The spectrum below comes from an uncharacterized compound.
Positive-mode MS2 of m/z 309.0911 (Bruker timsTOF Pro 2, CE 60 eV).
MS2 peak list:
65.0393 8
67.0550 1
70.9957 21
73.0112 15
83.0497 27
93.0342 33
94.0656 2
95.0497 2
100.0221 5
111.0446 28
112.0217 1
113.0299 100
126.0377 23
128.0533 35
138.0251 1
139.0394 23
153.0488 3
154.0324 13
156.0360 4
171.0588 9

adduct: [M+H]+
formula: C14H16N2O4S
smiles: CCc1nc(C)c(C(=O)NCc2cc(C)c(C(=O)O)o2)s1
